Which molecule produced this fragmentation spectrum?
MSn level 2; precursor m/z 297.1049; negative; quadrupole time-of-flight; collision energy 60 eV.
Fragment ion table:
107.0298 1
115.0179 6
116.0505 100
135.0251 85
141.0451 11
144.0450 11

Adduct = [M-H]-
Neutral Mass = 298.1118
Precursor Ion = C17H14FN2O2-
Fragments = 144.0450 C9H6NO-; 141.0451 C9H5N2-; 135.0251 C8H4FO-; 116.0505 C8H6N-; 115.0179 C8H3O-
Formula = C17H15FN2O2
Rdbe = 11
Groups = amide; benzene ring; aryl fluoride
Smiles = NC(=O)C1Cc2ccccc2N1C(=O)Cc1ccc(F)cc1
Name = (2S)-1-[2-(4-fluorophenyl)acetyl]-2,3-dihydro-1H-indole-2-carboxamide
